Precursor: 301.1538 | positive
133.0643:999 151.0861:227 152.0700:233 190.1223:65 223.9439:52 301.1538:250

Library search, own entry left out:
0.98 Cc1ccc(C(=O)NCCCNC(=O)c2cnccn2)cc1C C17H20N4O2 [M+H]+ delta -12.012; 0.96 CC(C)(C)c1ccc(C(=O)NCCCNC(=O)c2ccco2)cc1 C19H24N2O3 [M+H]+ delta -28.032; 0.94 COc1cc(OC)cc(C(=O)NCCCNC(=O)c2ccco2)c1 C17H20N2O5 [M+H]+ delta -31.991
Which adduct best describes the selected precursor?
[M+H]+
Which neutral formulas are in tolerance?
C12H21ClN6O (0.0 ppm), C13H24F3O2P (-0.3 ppm), C17H20N2O3 (-2.9 ppm); 15 CHNOPSFCl formulas within 5 ppm
Assigned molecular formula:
C17H20N2O3
In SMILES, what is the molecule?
Cc1ccc(C(=O)NCCCNC(=O)c2ccco2)cc1C
Can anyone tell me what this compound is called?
N-{3-[(3,4-dimethylbenzoyl)amino]propyl}-2-furamide
Which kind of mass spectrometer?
Orbitrap ID-X
Collision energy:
NCE 20%
